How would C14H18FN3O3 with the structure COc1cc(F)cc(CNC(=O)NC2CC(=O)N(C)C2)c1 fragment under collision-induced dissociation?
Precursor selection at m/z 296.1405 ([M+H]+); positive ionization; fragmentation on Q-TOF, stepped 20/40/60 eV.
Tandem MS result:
dominant: 98.0607 [C5H8NO+]
intermediate: 109.0454 [C7H6F+]	115.0873 [C5H11N2O+]	139.0560 [C8H8FO+]	199.0884 [C9H12FN2O2+]
minor: 70.0659 [C4H8N+]	156.0825 [C8H11FNO+]	296.1409 [C14H19FN3O3+]
